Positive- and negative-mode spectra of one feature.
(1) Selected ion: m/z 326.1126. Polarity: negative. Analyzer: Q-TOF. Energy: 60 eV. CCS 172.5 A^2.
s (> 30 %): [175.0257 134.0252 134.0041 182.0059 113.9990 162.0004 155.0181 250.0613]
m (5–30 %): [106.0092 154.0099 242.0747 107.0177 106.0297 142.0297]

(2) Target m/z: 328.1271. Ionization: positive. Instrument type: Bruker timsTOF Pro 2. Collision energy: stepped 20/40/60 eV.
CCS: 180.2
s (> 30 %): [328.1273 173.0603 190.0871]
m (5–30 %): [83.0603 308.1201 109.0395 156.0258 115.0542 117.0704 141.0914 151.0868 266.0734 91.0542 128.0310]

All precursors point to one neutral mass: 327.1199 from 326.1126 as [M-H]-, 327.1198 from 328.1271 as [M+H]+.
Neutral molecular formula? C15H16F3N3O2. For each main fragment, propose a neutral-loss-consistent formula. from the [M-H]- precursor, 182.0059 C8H2F2NO2-, 175.0257 C7H4F3NO-, 162.0004 C8HFNO2-, 134.0252 C7H4NO2-, 134.0041 C7HFNO-. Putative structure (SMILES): FC(F)(F)c1cc(NC(=O)c2cc(C(C)C)nn2C)ccc1O. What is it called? N-[4-hydroxy-3-(trifluoromethyl)phenyl]-1-methyl-3-(propan-2-yl)-1H-pyrazole-5-carboxamide.
